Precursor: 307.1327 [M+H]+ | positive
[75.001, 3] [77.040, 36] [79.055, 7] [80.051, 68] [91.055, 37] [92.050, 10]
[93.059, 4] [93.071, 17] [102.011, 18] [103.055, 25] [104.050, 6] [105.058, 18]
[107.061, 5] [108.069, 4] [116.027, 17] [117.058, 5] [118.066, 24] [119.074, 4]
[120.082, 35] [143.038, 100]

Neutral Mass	306.1247
Formula	C15H19ClN4O
Smiles	Cc1nn(CC(=O)N2CCCC2c2ccc[nH]2)c(C)c1Cl
Name	2-(4-chloro-3,5-dimethyl-1H-pyrazol-1-yl)-1-[2-(1H-pyrrol-2-yl)pyrrolidin-1-yl]ethan-1-one
Instrument	Bruker timsTOF Pro 2
Collision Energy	60 eV
Ccs	169.6
